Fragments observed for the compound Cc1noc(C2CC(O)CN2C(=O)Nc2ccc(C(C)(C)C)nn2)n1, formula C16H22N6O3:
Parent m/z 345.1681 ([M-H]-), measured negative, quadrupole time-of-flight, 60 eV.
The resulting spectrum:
{"mz_array": [84.0091, 91.0299, 99.0535, 107.0599, 109.0413, 117.0441, 134.0359, 150.1052],
 "intensity_array": [4, 10, 4, 3, 100, 5, 6, 67],
 "ion": ["C3H2NO2-", "C5H3N2-", "", "C6H7N2-", "C5H5N2O-", "C7H5N2-", "C6H4N3O-", "C8H12N3-"]}
